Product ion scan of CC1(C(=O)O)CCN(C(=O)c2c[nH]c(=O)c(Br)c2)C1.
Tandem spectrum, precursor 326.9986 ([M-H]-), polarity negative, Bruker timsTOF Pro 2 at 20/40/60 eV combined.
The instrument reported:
ions = [
    (326.9989,100,"C12H12BrN2O4-"),
    (78.9187,58,"Br-"),
    (283.0100,52,"C11H12BrN2O2-"),
    (171.9403,38,"C5H3BrNO-"),
    (128.0724,14,"C6H10NO2-"),
    (203.0819,7,"C11H11N2O2-"),
    (148.0279,4,"C7H4N2O2-"),
    (296.9864,4,"C11H10BrN2O3-"),
    (135.0202,2,"C6H3N2O2-")
]
CCS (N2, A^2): 165.8
